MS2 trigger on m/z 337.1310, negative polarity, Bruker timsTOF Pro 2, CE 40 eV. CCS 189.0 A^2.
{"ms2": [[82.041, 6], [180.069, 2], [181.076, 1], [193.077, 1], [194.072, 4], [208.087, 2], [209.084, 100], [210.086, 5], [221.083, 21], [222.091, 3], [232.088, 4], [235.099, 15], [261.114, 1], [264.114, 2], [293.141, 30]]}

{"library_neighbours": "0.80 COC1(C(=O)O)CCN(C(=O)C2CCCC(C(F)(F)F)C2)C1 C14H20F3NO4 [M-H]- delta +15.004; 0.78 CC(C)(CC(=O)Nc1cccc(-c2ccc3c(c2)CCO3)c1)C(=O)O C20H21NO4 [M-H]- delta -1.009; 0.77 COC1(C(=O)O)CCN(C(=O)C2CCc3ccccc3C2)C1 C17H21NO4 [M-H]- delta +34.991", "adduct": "[M-H]-", "candidate_formulas": "C11H18N10OS (-0.9 ppm), C18H18N4O3 (+1.1 ppm), C15H28ClO4P (-9.2 ppm); 56 CHNOPSFCl formulas within 10 ppm", "formula": "C18H18N4O3", "precursor_ion": "C18H17N4O3-", "groups": "carboxylic acid, methoxy, benzene ring, pyrrolidine, pyrazole, pyrimidine", "smiles": "COC1(C(=O)O)CCN(c2cc(-c3ccccc3)nc3ccnn23)C1"}
